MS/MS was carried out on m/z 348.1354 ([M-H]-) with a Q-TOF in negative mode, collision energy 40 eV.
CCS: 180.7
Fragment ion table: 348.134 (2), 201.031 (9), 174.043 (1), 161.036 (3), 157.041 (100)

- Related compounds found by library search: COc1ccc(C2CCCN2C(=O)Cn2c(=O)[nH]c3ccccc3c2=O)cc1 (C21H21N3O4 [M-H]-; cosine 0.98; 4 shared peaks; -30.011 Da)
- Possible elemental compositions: C20H19N3O3 (+0.1 ppm), C12H20F5N3O3 (+0.6 ppm), C18H18F3N3O (+7.1 ppm), C12H24ClN7OS (-7.1 ppm); 63 CHNOPSFCl formulas within 10 ppm
- Which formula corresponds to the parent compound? C20H19N3O3
- Proposed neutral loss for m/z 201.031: C10H13N
- Structure, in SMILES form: CC1Cc2ccccc2CN1C(=O)Cn1c(=O)[nH]c2ccccc2c1=O
